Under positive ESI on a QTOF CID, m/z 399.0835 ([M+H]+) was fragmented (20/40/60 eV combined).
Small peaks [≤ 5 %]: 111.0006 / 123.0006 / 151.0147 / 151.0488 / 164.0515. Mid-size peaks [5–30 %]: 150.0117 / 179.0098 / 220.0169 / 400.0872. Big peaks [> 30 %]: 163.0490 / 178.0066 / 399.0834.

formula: C17H14ClF3N4O2
smiles: Cc1onc(-c2ccccc2Cl)c1C(=O)NCc1nccn1CC(F)(F)F
